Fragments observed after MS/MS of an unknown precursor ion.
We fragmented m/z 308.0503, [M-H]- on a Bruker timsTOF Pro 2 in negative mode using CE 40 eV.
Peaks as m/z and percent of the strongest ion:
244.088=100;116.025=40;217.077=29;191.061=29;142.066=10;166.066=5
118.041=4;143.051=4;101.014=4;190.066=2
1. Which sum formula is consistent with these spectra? C16H11N3O2S
2. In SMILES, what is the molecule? N#Cc1cccnc1NS(=O)(=O)c1cccc2ccccc12
